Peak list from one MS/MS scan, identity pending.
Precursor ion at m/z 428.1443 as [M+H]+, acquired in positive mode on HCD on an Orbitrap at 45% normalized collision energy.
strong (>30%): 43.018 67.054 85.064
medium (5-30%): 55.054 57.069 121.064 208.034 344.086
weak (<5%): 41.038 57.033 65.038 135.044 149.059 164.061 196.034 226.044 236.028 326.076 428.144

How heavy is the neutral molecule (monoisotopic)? 427.1366. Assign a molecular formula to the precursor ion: C22H23FN3O3S+. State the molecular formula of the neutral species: C22H22FN3O3S. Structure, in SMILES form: Fc1ccc(-c2nnc(SCC(=O)c3cccc(OC)c3)n2CC2CCCO2)cc1.
